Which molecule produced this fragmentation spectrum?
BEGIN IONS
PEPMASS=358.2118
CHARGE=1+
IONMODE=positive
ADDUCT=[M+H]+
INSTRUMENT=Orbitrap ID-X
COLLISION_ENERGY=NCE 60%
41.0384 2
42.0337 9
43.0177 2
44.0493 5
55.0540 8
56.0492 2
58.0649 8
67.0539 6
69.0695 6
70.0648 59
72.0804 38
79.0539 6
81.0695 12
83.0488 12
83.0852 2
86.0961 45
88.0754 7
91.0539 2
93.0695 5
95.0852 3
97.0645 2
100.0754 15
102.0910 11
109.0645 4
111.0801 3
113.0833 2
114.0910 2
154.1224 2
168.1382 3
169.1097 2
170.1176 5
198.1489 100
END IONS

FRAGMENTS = 198.1489 C11H20NO2+; 100.0754 C5H10NO+; 86.0961 C5H12N+; 72.0804 C4H10N+; 70.0648 C4H8N+
FORMULA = C20H27N3O3
GROUPS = tertiary amine; benzene ring
SMILES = O1CCC2(CC1)COCCN(C(C)c1nc(-c3ccccc3C)no1)C2
